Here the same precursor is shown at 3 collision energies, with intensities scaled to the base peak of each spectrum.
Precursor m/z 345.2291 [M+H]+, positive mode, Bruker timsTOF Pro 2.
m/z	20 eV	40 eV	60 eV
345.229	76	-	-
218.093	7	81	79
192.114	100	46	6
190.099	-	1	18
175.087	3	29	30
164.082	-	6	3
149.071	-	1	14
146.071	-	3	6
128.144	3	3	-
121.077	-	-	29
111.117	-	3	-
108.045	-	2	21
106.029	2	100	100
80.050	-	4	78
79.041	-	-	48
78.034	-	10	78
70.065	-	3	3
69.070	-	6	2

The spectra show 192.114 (C10H14N3O+) as the strongest signal at low energy, with 106.029 (C6H4NO+) taking its place at high energy.
1. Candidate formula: C19H28N4O2
2. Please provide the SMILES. c1cnccc1C(=O)N1CCC(NC(=O)NCCC2CCCCC2)C1
3. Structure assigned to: 1-(2-cyclohexylethyl)-3-[1-(pyridine-4-carbonyl)pyrrolidin-3-yl]urea
